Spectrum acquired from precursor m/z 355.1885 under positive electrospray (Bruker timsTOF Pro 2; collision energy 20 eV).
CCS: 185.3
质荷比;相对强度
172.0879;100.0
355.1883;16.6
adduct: [M+H]+
candidate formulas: C10H24ClFN10O (+1.4 ppm), C18H22N6O2 (+2.3 ppm), C17H26N2O6 (+6.0 ppm), C17H29F3O2S (-7.9 ppm), C16H21F3N6 (+9.2 ppm); 51 CHNOPSFCl formulas within 10 ppm
formula: C18H22N6O2
rdbe: 11
smiles: Cc1noc(C2CN(Cc3cn(C)nc3-c3ccncc3)CC(C)O2)n1
